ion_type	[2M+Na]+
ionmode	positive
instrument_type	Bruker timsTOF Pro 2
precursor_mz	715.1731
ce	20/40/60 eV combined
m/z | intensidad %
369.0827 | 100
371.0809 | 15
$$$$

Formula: C16H18N4OS2
